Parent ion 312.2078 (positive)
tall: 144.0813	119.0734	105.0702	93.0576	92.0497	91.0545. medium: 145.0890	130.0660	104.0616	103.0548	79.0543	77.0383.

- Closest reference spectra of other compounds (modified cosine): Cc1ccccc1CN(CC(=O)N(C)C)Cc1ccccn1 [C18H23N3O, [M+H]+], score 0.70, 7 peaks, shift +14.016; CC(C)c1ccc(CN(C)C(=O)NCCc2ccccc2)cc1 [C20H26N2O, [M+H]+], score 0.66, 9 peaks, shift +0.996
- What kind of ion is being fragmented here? [M+H]+
- What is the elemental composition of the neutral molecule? C19H25N3O
- Product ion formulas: 119.0734 C8H9N+, 105.0702 C8H9+, 91.0545 C7H7+
- Which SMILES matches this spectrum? Cc1cccc(NCc2ccc(CN3CCC(O)CC3)cc2)n1
- Instrument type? Bruker timsTOF Pro 2
- Collision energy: 60 eV
- Collision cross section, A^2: 181.5
